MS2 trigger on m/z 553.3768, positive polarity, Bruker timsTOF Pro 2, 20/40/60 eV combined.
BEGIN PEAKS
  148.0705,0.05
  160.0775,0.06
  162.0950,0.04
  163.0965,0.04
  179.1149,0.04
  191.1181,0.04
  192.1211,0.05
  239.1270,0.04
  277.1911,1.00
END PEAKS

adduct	[2M+H]+
formula	C16H24N2O2
fragments	277.1911 C16H25N2O2+; 191.1181 C11H15N2O+; 160.0775 C10H10NO+
smiles	CNC(=O)c1cccc(CCNC2CCOCC2C)c1
name	N-methyl-3-{2-[(3-methyloxan-4-yl)amino]ethyl}benzamide
